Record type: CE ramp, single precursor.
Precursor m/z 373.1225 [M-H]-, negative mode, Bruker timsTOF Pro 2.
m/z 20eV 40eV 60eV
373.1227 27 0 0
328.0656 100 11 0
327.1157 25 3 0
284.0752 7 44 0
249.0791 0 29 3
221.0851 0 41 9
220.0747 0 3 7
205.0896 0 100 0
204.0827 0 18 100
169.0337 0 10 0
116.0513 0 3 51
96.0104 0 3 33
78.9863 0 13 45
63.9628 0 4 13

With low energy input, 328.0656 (C17H14NO4S-) is the prominent product ion; with high energy input, 204.0827 (C15H10N-) is.
Formula: C19H22N2O4S
Name: 2-[(3-methanesulfonyl-4-methylphenyl)formamido]-N,N-dimethyl-2-phenylacetamide
Smiles: Cc1ccc(C(=O)NC(C(=O)N(C)C)c2ccccc2)cc1S(C)(=O)=O
